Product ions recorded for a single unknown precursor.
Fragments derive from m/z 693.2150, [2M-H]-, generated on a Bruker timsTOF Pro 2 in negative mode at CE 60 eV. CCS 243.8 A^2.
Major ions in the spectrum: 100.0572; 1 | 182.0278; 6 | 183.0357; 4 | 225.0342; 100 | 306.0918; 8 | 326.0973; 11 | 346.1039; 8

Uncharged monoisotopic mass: 347.1115
Which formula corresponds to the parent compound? C14H19F2N3O3S
Hydrogen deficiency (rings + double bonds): 6
Q: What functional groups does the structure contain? sulfonamide, urea, benzene ring, pyrrolidine
Assigned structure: CC(NC(=O)N1CCCC1C(F)F)c1cccc(S(N)(=O)=O)c1
What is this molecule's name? (2S)-2-(difluoromethyl)-N-[1-(3-sulfamoylphenyl)ethyl]pyrrolidine-1-carboxamide
